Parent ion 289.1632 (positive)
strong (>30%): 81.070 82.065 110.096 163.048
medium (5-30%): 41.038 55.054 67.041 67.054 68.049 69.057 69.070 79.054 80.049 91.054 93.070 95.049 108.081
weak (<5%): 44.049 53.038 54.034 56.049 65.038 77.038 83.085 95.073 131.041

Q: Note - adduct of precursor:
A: [M+H]+
Q: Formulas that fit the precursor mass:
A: C15H25FO2S (0.0 ppm), C13H19F3N4 (-0.9 ppm), C8H17FN10O (-4.0 ppm); 9 CHNOPSFCl formulas within 5 ppm
Q: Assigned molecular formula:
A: C13H19F3N4
Q: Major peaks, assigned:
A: 163.048 C6H6F3N2+; 110.096 C7H12N+; 82.065 C5H8N+
Q: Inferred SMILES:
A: Cn1nc(C(F)(F)F)cc1CNC1CCNC12CCC2
Q: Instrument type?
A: Orbitrap ID-X
Q: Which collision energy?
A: NCE 60%
